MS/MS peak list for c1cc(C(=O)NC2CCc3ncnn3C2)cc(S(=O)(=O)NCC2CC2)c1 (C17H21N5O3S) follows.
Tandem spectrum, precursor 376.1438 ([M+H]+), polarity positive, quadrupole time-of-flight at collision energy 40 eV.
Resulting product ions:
LESS ABUNDANT | 105.034 [C7H5O+],168.996 [C7H5O3S+],238.054 [C11H12NO3S+],242.116
ABUNDANT | 122.072 [C6H8N3+],140.082,184.007 [C7H6NO3S+],322.097 [C13H16N5O3S+]
